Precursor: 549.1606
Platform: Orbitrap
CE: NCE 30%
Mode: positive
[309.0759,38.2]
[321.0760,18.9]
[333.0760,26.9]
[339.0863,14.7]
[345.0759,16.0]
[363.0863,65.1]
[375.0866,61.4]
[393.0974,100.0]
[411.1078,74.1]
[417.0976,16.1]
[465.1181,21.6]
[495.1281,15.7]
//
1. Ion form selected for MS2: [M+H]+
2. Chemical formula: C26H28O13
3. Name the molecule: Chrysin 6-C-glucoside 8-C-arabinoside
4. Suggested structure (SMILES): O=c1cc(-c2ccccc2)oc2c(C3OCC(O)C(O)C3O)c(O)c(C3OC(CO)C(O)C(O)C3O)c(O)c12
5. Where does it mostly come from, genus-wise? Scutellaria
